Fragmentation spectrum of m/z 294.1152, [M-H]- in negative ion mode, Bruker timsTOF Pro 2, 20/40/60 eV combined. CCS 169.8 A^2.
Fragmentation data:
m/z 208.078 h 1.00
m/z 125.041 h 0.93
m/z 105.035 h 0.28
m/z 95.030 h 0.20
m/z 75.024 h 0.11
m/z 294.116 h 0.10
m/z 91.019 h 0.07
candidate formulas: C15H18FNO4 (+1.7 ppm), C12H19F2NO5 (-2.2 ppm), C10H19ClFN5O2 (+4.6 ppm), C18H17NO3 (+5.5 ppm), C13H18ClN5O (+8.4 ppm); 27 CHNOPSFCl formulas within 10 ppm
formula: C15H18FNO4
name: 3-[N-cyclopropyl-1-(2-fluoro-3-methoxyphenyl)formamido]-2-methylpropanoic acid
smiles: COc1cccc(C(=O)N(CC(C)C(=O)O)C2CC2)c1F
